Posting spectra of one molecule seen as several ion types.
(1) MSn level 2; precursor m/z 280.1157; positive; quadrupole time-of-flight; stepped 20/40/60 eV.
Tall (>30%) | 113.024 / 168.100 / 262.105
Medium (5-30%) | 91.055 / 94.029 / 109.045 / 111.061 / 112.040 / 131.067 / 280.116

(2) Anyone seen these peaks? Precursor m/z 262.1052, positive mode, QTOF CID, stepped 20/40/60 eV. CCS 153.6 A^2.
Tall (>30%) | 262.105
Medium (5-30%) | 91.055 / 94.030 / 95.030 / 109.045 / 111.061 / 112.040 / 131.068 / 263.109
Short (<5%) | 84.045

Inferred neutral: 279.1084 from 280.1157 as [M+H]+, 279.1085 from 262.1052 as [M+H-H2O]+
1. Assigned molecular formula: C12H16F3NO3
2. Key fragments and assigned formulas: from the [M+H]+ precursor, 262.105 C12H15F3NO2+; 168.100 C7H13F3N+; 131.067 C7H9F2+; 113.024 C5H5O3+; 109.045 C7H6F+
3. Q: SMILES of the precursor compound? O=C(O)C1CC1C(=O)NC(C1CCCC1)C(F)(F)F
4. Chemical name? 2-[(1-cyclopentyl-2,2,2-trifluoroethyl)carbamoyl]cyclopropane-1-carboxylic acid
